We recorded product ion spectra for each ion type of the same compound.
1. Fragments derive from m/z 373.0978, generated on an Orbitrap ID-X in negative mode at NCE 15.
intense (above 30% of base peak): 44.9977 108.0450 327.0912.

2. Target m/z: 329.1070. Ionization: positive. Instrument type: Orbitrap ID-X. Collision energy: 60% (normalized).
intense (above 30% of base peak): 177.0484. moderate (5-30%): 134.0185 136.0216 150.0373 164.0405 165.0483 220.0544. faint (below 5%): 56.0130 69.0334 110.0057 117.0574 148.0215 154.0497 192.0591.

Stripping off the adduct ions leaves 328.0996 from 373.0978 as [M+HCOO]-; 328.0997 from 329.1070 as [M+H]+.
FORMULA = C16H16N4O2S
FRAGMENTS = from the [M+H]+ precursor, 220.0544 C10H10N3OS+; 177.0484 C9H9N2S+; 165.0483 C8H9N2S+; 164.0405 C8H8N2S+; 148.0215 C8H6NS+
SMILES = Cn1nc(-c2cccs2)cc1CNC(=O)c1cc(C2CC2)on1
